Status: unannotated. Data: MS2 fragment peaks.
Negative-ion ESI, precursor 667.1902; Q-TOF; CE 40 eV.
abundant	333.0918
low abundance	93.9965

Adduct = [2M-H]-
Fragments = 93.9965 CH4NO2S-
Formula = C16H18N2O4S
Smiles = CNS(=O)(=O)c1cc(C(=O)NC2CCc3c(C)cccc32)co1
